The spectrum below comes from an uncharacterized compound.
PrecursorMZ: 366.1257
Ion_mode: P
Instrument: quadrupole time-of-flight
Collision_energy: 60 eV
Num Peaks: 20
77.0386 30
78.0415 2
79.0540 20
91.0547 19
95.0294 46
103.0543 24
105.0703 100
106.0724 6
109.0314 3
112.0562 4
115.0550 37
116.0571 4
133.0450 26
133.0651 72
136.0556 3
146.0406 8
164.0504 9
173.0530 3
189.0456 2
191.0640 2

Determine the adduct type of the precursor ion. [M+H]+. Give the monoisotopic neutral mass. 365.1176. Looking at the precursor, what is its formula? C20H17FN3O3+. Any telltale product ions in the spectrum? 91.0547 = benzyl/tropylium, 77.0386 = phenyl. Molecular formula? C20H16FN3O3. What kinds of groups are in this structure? amide; alcohol; benzene ring; aryl fluoride. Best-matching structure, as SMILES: O=C(NC1c2ccccc2CC1O)c1ccc(=O)n(-c2ccc(F)cc2)n1.
